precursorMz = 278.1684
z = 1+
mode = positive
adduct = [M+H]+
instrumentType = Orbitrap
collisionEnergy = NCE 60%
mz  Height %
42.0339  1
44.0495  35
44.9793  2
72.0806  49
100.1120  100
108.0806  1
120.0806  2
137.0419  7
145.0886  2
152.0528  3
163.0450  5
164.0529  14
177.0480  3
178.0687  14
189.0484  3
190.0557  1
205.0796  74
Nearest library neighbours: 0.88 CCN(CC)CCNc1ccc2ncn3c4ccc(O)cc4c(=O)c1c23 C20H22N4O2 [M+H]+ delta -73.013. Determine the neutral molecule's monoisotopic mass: 277.1613. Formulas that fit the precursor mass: C15H23N3S (-0.5 ppm), C14H25ClFNO (+0.9 ppm), C13H25FNO2P (+1.6 ppm), C12H21F2N3O2 (+3.4 ppm), C12H24FN3OS (-4.6 ppm). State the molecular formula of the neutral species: C15H23N3S. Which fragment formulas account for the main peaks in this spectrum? 205.0796 C11H13N2S+; 164.0529 C9H10NS+; 163.0450 C9H9NS+; 100.1120 C6H14N+; 72.0806 C4H10N+; 44.0495 C2H6N+. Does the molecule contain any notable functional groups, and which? tertiary amine; benzene ring; thiazole. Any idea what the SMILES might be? CCN(CC)CCNc1nc2c(C)ccc(C)c2s1.
